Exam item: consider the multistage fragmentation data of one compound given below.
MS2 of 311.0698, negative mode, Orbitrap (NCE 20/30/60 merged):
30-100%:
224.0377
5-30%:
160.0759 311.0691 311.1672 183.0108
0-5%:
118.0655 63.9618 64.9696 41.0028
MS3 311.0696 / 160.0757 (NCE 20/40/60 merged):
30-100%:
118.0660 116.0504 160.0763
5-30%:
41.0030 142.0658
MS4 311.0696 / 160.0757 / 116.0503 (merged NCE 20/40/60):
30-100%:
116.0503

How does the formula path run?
C13H15N2O5S-, minus C3H5NO4S gives C10H10NO-, minus C2H4O gives C8H6N-
Question: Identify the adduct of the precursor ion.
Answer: [M-H]-
Question: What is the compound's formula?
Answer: C13H16N2O5S
Question: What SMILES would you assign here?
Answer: CC(=O)N1CCc2ccc(S(=O)(=O)N(C)CC(=O)O)cc21
